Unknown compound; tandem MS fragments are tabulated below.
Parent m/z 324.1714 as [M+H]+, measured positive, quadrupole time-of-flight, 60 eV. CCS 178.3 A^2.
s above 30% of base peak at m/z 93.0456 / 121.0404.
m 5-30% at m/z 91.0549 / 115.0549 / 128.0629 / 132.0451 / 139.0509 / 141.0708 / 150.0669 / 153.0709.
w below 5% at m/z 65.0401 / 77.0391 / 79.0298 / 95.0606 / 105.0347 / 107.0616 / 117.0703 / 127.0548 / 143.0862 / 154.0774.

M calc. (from [M+H]+): 324.1714 - 1.0073 = 323.1641 Da
Tolerance 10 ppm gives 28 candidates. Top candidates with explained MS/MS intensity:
C16H22FN3O3 -1.2 ppm, 95%
C19H21N3O2 +2.3 ppm, 96%
C16H25N3O2S -8.1 ppm, 96%
Equal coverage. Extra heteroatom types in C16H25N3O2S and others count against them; C19H21N3O2 stands (+2.3 ppm, RDBE 11).
Top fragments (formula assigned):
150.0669 C7H8N3O+, loss of C12H14O
141.0708 C11H9+, loss of C8H13N3O2
128.0629 C10H8+, loss of C9H14N3O2
121.0404 C6H5N2O+, loss of C13H17NO
115.0549 C9H7+, loss of C10H15N3O2
93.0456 C5H5N2+, loss of C14H17NO2
91.0549 C7H7+, loss of C12H15N3O2; benzyl/tropylium
Candidate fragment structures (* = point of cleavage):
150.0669 *CN(*)C(=O)c1ccc(C)nn1
121.0404 *C(=O)c1ccc(C)nn1
93.0456 *c1ccc(C)nn1
91.0549 *C(*)c1ccccc1
The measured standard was 2-(6-methylpyridazine-3-carbonyl)-1-phenyl-7-oxa-2-azaspiro[3.5]nonane (C19H21N3O2), SMILES c1cccc(C2N(C(=O)c3ccc(C)nn3)CC23CCOCC3)c1.
